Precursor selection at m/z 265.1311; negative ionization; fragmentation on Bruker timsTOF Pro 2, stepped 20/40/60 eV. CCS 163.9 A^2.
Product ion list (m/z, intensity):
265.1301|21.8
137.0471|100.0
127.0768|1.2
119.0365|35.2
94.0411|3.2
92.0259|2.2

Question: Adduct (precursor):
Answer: [M-H]-
Question: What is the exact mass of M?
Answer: 266.1379
Question: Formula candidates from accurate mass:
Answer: C12H18N4O3 (+1.8 ppm), C12H26O2S2 (+3.6 ppm), C10H15FN8 (-7.5 ppm); 11 CHNOPSFCl formulas within 10 ppm
Question: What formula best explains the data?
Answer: C12H18N4O3
Question: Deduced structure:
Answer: CCC(CC)(CC(=O)O)NC(=O)c1nccnc1N
Question: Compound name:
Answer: 3-[(3-aminopyrazin-2-yl)formamido]-3-ethylpentanoic acid
